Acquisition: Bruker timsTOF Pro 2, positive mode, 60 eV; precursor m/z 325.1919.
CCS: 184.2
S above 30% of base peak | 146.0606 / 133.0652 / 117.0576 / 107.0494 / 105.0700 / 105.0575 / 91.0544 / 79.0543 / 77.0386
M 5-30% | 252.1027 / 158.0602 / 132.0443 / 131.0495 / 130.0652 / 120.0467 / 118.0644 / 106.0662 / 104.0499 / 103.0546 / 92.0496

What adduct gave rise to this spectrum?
[M+H]+
Molecular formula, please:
C20H24N2O2
Which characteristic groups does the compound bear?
amide; aniline nitrogen; benzene ring
Name:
4-{[(2,3-dihydro-1-benzofuran-2-yl)methyl]amino}-N,N-diethylbenzamide
Can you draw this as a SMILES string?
CCN(CC)C(=O)c1ccc(NCC2Cc3ccccc3O2)cc1
